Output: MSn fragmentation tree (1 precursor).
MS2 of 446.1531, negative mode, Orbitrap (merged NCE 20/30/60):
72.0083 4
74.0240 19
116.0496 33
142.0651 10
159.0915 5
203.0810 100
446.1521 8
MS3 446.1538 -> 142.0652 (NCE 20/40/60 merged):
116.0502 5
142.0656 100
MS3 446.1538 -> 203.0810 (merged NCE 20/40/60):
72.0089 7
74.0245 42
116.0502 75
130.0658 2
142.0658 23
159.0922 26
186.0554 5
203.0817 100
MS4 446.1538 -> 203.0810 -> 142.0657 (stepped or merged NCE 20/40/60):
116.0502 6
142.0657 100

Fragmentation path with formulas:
C25H24N3O3S- -(C14H13NOS)-> C11H11N2O2- -(CH3NO2)-> C10H8N-
1. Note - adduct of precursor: [M-H]-
2. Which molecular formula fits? C25H25N3O3S
3. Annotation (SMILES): O=C(Cc1csc(-c2ccc(C(C)C)cc2)n1)NC(Cc1c[nH]c2ccccc12)C(=O)O
4. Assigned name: (2S)-3-(1H-indol-3-yl)-2-(2-{2-[4-(propan-2-yl)phenyl]-1,3-thiazol-4-yl}acetamido)propanoic acid
